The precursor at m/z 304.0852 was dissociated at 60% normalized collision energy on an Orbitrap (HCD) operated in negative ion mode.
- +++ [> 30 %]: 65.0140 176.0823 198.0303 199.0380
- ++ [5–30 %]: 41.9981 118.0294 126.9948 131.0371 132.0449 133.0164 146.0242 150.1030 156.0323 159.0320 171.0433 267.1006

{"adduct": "[M-H]-", "formula": "C15H16ClN3O2", "smiles": "O=C(Nc1cc(C2CCCC2)[nH]n1)c1cc(O)ccc1Cl", "name": "2-chloro-N-(5-cyclopentyl-1H-pyrazol-3-yl)-5-hydroxybenzamide"}
